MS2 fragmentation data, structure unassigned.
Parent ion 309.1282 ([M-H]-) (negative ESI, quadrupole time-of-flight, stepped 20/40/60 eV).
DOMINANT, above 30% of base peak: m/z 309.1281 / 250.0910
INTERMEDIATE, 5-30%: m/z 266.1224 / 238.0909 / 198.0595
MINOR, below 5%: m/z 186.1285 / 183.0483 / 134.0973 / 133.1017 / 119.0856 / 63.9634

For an [M-H]- ion, the uncharged species has mass 309.1282 + 1.0073 = 310.1355 Da.
Formula: C15H22N2O3S, +1.2 ppm, RDBE 6 (one of 38 candidates at 10 ppm).
Going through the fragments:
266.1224 C14H20NO2S-, loss of isocyanic acid (CHNO)
250.0910 C13H16NO2S-, loss of C2H5NO
238.0909 C12H16NO2S-, loss of C3H5NO
198.0595 C9H12NO2S-, loss of C6H9NO
183.0483 C9H11O2S-, loss of C6H10N2O
Explained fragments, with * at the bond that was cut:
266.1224 *CC1(NS(=O)(=O)c2ccc(C(C)C)cc2)CCC1
250.0910 *C1(NS(=O)(=O)c2ccc(C(C)C)cc2)CCC1
198.0595 *NS(=O)(=O)c1ccc(C(C)C)cc1
183.0483 *S(=O)(=O)c1ccc(C(C)C)cc1
Assigned: 2-{1-[4-(propan-2-yl)benzenesulfonamido]cyclobutyl}acetamide / C15H22N2O3S / CC(C)c1ccc(S(=O)(=O)NC2(CC(N)=O)CCC2)cc1
